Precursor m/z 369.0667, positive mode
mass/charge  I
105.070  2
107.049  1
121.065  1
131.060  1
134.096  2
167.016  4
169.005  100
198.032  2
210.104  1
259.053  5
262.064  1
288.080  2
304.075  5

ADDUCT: [M+H]+
CANDIDATE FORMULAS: C16H17ClN2O4S (-0.9 ppm), C9H8F4N8O4 (-2.8 ppm), C10H17F4N2O4PS (+3.1 ppm), C11H20ClF3N2O2S2 (-3.4 ppm); 86 CHNOPSFCl formulas within 5 ppm
FORMULA: C16H17ClN2O4S
FRAGMENTS: 169.005 C8H6ClO2+, 167.016 C8H7O2S+
CLASS: Benzenoids > Benzene and substituted derivatives > Benzenesulfonamides
SMILES: COc1ccc(Cl)cc1C(=O)NCCc1ccc(S(N)(=O)=O)cc1
INSTRUMENT: Orbitrap ID-X
COLLISION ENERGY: NCE 30
